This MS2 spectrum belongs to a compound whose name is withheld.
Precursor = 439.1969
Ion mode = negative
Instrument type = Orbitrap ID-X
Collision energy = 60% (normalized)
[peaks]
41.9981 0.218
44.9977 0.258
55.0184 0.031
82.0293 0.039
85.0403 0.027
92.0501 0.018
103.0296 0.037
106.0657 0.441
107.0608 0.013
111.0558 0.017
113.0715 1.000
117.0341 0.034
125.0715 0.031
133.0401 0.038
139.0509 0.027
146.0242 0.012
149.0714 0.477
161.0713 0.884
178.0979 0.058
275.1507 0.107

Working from [M+HCOO]-: M = 439.1969 - 44.9982 = 394.1987 Da.
Searched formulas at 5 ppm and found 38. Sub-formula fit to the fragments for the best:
C18H22N10O +2.3 ppm, 100%
C18H30N6S2 +3.5 ppm, 100%
C22H26N4O3 -4.5 ppm, 100%
C23H24F2N4 +4.6 ppm, 100%
On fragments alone C22H26N4O3 and C18H22N10O are a draw. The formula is C22H26N4O3 (-4.5 ppm, RDBE 12).
Reading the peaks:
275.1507 C14H19N4O2-, loss of C9H8O3
178.0979 C9H12N3O-, loss of C14H15NO4
161.0713 C9H9N2O-, loss of C14H18N2O4
149.0714 C8H9N2O-, loss of C15H18N2O4
113.0715 C5H9N2O-, loss of C18H18N2O4
106.0657 C7H8N-, loss of C16H19N3O5
41.9981 CNO-, loss of C22H27N3O4; cyanate
Fragmentation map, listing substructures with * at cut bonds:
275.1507 *N1CCCC1C(=O)NCCC(=O)NCc1cccnc1
178.0979 *NCCC(=O)NCc1cccnc1
161.0713 *CCC(=O)NCc1cccnc1
149.0714 *CC(=O)NCc1cccnc1
In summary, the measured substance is O=C(CCNC(=O)C1CCCN1C(=O)Cc1ccccc1)NCc1cccnc1, of composition C22H26N4O3.
